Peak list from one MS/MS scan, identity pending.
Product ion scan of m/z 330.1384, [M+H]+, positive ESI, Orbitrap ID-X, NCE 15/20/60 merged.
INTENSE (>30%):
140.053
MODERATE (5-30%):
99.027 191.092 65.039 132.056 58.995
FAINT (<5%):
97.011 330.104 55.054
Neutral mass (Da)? 329.1310. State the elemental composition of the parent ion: C16H20N5OS+. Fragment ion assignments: 191.092 C9H11N4O+; 140.053 C7H10NS+; 132.056 C7H6N3+. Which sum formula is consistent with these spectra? C16H19N5OS. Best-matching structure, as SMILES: Cc1nc(C)c(C(C)N(C)C(=O)Cn2ncc3cccnc32)s1.
